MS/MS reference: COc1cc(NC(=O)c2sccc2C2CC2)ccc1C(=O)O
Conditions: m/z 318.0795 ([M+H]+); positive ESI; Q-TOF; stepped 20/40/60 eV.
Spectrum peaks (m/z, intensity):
77.0390/0.09 C6H5+;79.0546/0.16 C6H7+;123.0272/1.00 C7H7S+;125.0240/0.05;151.0221/0.20 C8H7OS+
151.0394/0.05 C8H7O3+;300.0692/0.87 C16H14NO3S+;318.0793/0.06 C16H16NO4S+
CCS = 175.2
